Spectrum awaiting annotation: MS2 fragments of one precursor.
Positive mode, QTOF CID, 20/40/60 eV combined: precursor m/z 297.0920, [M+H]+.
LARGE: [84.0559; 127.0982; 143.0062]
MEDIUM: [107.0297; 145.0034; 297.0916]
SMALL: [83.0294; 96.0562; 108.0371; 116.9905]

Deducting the [M+H]+ adduct from the precursor gives 297.0920 - 1.0073 = 296.0847 Da.
Mass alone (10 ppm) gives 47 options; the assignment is C13H14ClFN4O, error +2.4 ppm, RDBE 8.
Candidate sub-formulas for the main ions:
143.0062 C7H5ClF+, loss of C6H10N4O
127.0982 C5H11N4+, loss of C8H4ClFO
108.0371 C7H5F+, loss of C6H10ClN4O
107.0297 C7H4F+, loss of C6H11ClN4O
84.0559 C3H6N3+, loss of C10H9ClFNO
Everything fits CN(Cc1ncnn1C)C(=O)Cc1c(F)cccc1Cl, a C13H14ClFN4O molecule.
